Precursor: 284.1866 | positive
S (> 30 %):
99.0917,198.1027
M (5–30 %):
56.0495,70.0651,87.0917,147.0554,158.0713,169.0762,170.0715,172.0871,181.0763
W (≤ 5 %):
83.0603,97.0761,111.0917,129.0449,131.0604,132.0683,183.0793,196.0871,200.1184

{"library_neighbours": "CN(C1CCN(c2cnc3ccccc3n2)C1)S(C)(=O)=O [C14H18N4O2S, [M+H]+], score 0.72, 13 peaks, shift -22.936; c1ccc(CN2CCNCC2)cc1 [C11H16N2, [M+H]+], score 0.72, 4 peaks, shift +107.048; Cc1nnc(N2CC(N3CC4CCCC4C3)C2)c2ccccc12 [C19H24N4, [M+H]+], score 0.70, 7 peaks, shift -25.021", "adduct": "[M+H]+", "neutral_mass": "283.1797", "candidate_formulas": "C12H26FNO5 (-0.6 ppm), C8H25N7O2S (+1.0 ppm), C16H21N5 (-1.3 ppm), C15H25NO4 (+3.4 ppm), C13H27F2NOS (+4.2 ppm)", "formula": "C16H21N5", "fragments": "198.1027 C12H12N3+, 181.0763 C12H9N2+, 172.0871 C10H10N3+, 170.0715 C10H8N3+, 158.0713 C9H8N3+, 99.0917 C5H11N2+, 87.0917 C4H11N2+, 70.0651 C4H8N+", "diagnostic_ions": "70.0651 = pyrrolinium (proline/pyrrolidine immonium)", "groups": "secondary amine, tertiary amine, benzene ring, piperazine, pyrrolidine", "smiles": "c1ccc2nc(N3CCC(N4CCNCC4)C3)cnc2c1", "instrument": "Orbitrap ID-X", "collision_energy": "NCE 45%"}
